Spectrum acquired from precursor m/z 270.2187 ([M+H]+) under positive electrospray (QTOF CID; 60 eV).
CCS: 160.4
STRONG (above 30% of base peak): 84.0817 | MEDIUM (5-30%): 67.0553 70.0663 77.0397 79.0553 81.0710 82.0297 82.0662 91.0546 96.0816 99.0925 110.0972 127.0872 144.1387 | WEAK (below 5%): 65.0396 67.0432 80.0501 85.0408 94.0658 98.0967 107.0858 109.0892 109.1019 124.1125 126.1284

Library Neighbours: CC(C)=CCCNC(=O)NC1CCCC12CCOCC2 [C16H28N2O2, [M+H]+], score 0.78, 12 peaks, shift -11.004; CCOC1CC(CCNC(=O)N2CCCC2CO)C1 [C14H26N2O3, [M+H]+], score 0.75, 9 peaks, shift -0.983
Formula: C14H27N3O2
Fragments: 127.0872 C6H11N2O+; 84.0817 C5H10N+; 82.0662 C5H8N+; 81.0710 C6H9+; 79.0553 C6H7+
Smiles: O=C(NCC1CCCN1)N1CCCC(CCO)CC1
